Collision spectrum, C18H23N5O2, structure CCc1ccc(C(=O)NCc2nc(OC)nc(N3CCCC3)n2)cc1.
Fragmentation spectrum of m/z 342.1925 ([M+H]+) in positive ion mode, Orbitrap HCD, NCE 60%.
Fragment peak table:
MZ	RelativeIntensity
69.0443	4
79.0538	8
103.0538	5
105.0695	7
111.0913	12
123.0800	7
133.0643	100
133.0756	14
136.0865	3
